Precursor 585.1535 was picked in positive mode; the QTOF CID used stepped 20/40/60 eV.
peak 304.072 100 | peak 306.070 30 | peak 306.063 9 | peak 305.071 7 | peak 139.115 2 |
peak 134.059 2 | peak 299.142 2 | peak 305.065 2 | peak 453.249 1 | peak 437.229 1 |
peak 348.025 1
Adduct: [2M+Na]+
Which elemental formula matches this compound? C14H16ClNO3
Annotated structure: Clc1cc(C)cc(C(=O)NC2CCCC2C(=O)O)c1
